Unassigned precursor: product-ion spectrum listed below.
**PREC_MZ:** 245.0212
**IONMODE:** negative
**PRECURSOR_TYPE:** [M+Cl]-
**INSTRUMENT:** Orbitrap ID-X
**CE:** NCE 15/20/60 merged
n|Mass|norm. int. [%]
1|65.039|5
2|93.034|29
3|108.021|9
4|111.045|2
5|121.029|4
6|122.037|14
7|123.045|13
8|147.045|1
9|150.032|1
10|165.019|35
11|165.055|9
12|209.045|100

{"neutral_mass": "210.0528", "precursor_ion": "C10H10ClO5-", "fragments": "209.045 C10H9O5-, 165.019 C8H5O4-, 123.045 C7H7O2-, 122.037 C7H6O2-, 93.034 C6H5O-", "neutral_losses": "ClH (hydrogen chloride) to 209.045", "formula": "C10H10O5", "rdbe": "6", "class": "Benzenoids > Benzene and substituted derivatives > Benzoic acids and derivatives", "np_class": "Shikimates and Phenylpropanoids / Coumarins", "groups": "lactone; phenol; alcohol; benzene ring", "smiles": "CC1OC(=O)c2c(O)ccc(O)c2C1O"}
